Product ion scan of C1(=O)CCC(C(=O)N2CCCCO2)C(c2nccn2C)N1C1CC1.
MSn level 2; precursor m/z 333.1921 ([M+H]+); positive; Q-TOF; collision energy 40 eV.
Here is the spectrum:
++ 5-30%	110.061	163.087	164.074	218.130	246.125
+++ >30%	133.077	161.072	189.067
